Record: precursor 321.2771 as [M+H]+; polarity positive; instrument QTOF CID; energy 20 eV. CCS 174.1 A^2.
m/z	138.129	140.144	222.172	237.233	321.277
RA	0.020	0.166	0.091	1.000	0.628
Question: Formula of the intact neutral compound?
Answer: C17H32N6
Question: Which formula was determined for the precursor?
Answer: C17H33N6+
Question: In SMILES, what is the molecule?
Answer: CC1CCCCN1CCC1CCN(C(C)c2nnnn2C)CC1
